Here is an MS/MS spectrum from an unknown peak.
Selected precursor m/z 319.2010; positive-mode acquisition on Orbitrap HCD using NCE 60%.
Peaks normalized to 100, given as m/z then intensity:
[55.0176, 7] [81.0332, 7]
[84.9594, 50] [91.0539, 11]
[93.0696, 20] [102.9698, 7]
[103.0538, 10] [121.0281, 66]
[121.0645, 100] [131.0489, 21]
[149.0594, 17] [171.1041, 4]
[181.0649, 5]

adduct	[M+H]+
formula	C18H26N2O3
smiles	CC(C)(C)OC(=O)N1CCC(C(=O)NCc2ccccc2)CC1
name	N-BENZYL 1-BOC-PIPERIDINE-4-CARBOXAMIDE
